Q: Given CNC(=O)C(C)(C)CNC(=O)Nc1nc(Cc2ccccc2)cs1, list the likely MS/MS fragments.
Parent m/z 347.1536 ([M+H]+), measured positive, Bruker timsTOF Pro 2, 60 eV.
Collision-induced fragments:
70.996=0.10
91.055=0.05
111.986=0.06
113.017=0.05
114.092=0.04
138.997=1.00
